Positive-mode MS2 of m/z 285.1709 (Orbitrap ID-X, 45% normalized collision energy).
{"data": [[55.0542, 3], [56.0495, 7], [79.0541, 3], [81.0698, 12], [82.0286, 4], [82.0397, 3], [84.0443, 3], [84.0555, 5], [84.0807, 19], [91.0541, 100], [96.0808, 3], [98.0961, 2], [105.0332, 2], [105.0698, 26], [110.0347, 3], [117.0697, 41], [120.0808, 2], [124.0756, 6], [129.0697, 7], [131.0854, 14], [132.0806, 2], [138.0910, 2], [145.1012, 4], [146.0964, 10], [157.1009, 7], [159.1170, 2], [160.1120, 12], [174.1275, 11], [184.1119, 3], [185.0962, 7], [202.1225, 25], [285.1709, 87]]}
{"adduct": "[M+H]+", "candidate_formulas": "C16H20N4O (-0.3 ppm), C12H25FO6 (+0.4 ppm), C8H22ClFN8 (-1.3 ppm); 8 CHNOPSFCl formulas within 5 ppm", "formula": "C16H20N4O", "fragments": "202.1225 C13H16NO+; 160.1120 C11H14N+; 131.0854 C10H11+; 117.0697 C9H9+; 105.0698 C8H9+; 91.0541 C7H7+; 84.0807 C5H10N+; 81.0698 C6H9+", "diagnostic_ions": "84.0807 = tetrahydropyridinium (piperidine type)", "smiles": "Cn1nncc1C(=O)N1CCCC(C)(c2ccccc2)C1"}
